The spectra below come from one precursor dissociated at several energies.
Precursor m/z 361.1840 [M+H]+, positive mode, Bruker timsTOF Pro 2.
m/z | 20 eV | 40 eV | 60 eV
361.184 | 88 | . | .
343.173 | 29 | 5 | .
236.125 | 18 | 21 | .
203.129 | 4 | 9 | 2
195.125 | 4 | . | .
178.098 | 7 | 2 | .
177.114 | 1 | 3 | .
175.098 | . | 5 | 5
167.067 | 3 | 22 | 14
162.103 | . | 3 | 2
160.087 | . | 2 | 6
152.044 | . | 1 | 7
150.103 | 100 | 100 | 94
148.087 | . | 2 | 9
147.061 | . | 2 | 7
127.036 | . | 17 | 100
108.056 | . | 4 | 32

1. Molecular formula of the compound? C19H22F2N4O
2. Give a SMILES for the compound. Cn1ccc(N2CCCC(NC3CC(c4cc(F)cc(F)c4)C3)C2=O)n1
